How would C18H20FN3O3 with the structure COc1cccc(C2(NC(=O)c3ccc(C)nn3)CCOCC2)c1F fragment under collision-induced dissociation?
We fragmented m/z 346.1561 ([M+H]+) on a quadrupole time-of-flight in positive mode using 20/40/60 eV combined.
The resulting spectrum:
- tall (over 30%): 138.0669, 139.0572, 209.0979 [C12H14FO2+], 165.0716 [C10H10FO+], 191.0877 [C12H12FO+], 179.0879 [C11H12FO+], 176.0642
- medium (5 to 30%): 153.0720 [C9H10FO+], 121.0411, 109.0456 [C7H6F+], 95.0609 [C5H7N2+], 147.0610 [C10H8F+]
